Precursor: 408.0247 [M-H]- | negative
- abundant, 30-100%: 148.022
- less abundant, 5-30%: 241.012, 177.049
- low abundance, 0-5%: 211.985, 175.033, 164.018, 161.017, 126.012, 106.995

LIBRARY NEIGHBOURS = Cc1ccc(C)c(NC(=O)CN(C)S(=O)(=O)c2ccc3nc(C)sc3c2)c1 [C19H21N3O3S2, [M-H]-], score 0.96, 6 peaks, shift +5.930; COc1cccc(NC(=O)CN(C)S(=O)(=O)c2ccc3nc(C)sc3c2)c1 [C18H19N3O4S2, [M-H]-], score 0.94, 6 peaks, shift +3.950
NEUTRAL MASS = 409.0322
FORMULA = C17H16ClN3O3S2
FRAGMENTS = 148.022 C8H6NS-
GROUPS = amide, sulfonamide, benzene ring, thiazole, aryl chloride
SMILES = Cc1nc2ccc(S(=O)(=O)N(C)CC(=O)Nc3cccc(Cl)c3)cc2s1
NAME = N-(3-chlorophenyl)-2-(N-methyl-2-methyl-1,3-benzothiazole-6-sulfonamido)acetamide
INSTRUMENT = Bruker timsTOF Pro 2
COLLISION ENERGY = 60 eV
CCS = 197.5
